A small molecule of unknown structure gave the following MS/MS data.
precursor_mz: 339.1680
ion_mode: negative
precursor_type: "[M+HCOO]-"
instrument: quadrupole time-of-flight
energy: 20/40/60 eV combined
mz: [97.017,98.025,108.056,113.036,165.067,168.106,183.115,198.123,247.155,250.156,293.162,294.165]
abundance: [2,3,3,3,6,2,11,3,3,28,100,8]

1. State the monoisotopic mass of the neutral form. 294.1692
2. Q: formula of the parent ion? C15H23N4O5-
3. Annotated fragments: 293.162 C14H21N4O3-, 250.156 C13H20N3O2-, 183.115 C9H15N2O2-, 165.067 C8H9N2O2-
4. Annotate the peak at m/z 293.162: C14H21N4O3-
5. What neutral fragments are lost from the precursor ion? CH2O2 (formic acid from the adduct) to 293.162
6. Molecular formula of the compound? C14H22N4O3
7. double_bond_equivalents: 6
8. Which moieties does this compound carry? amide; lactam
9. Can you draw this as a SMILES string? CC(C)CN1CC(C(=O)NCC(C)c2ncon2)CC1=O
